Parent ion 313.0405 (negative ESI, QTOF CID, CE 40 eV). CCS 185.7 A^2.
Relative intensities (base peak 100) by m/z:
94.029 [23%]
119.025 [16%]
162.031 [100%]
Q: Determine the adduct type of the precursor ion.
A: [M-H]-
Q: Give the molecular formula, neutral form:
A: C14H10N4O3S
Q: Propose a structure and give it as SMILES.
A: O=C(Nc1nnc(C=Cc2ccco2)s1)c1cncc(O)c1
